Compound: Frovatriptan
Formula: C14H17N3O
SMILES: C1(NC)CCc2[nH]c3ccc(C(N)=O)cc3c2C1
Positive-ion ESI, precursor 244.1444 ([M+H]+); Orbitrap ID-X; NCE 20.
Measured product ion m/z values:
BIG PEAKS, >30%: 213.1021
MID-SIZE PEAKS, 5-30%: 187.0865
SMALL PEAKS, <5%: 244.1442
